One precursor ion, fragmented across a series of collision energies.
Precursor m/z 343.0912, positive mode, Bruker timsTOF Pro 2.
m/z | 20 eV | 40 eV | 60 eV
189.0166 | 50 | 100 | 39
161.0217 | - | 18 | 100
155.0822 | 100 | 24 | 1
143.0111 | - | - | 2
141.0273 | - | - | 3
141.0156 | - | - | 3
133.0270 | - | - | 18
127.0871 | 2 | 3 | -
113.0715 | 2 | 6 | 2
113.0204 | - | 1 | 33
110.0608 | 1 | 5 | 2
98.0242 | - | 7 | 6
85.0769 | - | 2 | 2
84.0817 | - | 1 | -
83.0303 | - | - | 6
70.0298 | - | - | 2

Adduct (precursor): [M+H]+. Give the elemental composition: C15H13F3N2O4. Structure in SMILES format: O=C1CC(N(C(=O)c2ccc(C(F)(F)F)cc2O)C2CC2)C(=O)N1. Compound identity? N-cyclopropyl-N-(2,5-dioxopyrrolidin-3-yl)-2-hydroxy-4-(trifluoromethyl)benzamide.
